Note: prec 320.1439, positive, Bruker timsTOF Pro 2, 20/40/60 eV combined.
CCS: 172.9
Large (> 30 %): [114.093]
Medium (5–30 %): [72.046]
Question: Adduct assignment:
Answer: [M+H]+
Question: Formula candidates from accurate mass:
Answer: C16H21N3O2S (+3.7 ppm), C13H19F2N3O4 (+7.1 ppm), C17H22NO3P (+9.1 ppm); 43 CHNOPSFCl formulas within 10 ppm
Question: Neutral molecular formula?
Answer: C16H21N3O2S
Question: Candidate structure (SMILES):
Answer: Cc1ccc2nc(SCCCC(=O)N(C)C)n(C)c(=O)c2c1
Question: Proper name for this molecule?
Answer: 4-[(3,6-dimethyl-4-oxo-3,4-dihydroquinazolin-2-yl)sulfanyl]-N,N-dimethylbutanamide
